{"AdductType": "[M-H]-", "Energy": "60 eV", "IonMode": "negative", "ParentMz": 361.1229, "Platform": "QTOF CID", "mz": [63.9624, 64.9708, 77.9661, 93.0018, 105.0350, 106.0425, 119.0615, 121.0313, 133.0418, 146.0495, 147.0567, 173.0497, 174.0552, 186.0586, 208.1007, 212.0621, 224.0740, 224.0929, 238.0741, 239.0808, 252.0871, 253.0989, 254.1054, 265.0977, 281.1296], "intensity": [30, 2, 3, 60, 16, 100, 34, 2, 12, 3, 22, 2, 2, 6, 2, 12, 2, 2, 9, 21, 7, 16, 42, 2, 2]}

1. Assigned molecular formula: C18H22N2O4S
2. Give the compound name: N-(4-ethanesulfonamido-3-methylphenyl)-3-methoxy-4-methylbenzamide
3. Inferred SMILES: CCS(=O)(=O)Nc1ccc(NC(=O)c2ccc(C)c(OC)c2)cc1C
